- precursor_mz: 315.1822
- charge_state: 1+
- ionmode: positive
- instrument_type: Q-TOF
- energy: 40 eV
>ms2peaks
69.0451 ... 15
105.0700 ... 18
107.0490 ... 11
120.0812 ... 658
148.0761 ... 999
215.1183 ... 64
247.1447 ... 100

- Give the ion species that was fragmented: [M+H]+
- MolecularFormula: C17H22N4O2
- What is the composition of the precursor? C17H23N4O2+
- Identify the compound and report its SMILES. CNC(=O)c1ccc(CN2CC(OC)CC2c2ncc[nH]2)cc1
- Annotated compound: 4-{[(4R)-2-(1H-imidazol-2-yl)-4-methoxypyrrolidin-1-yl]methyl}-N-methylbenzamide
